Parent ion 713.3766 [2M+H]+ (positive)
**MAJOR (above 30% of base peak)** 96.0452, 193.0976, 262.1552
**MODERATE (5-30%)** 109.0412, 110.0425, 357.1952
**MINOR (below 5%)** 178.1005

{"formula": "C19H24N4O3", "precursor_ion": "C38H49N8O6+", "smiles": "Cc1c(C(=O)N2CCC(Oc3ccncc3)C2)cnn1C1CCOCC1", "instrument": "Bruker timsTOF Pro 2", "collision_energy": "60 eV", "ccs": "276.7"}
